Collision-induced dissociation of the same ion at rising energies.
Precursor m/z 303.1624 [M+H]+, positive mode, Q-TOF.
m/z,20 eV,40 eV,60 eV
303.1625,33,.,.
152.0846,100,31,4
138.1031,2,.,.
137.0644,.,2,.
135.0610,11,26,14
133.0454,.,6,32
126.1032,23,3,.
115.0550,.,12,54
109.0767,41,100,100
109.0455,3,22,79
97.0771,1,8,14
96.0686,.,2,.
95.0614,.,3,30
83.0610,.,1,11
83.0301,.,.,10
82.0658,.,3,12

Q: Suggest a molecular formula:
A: C16H19FN4O
Q: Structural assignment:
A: Cn1nccc1CCNC(=O)NC1CC1c1cccc(F)c1
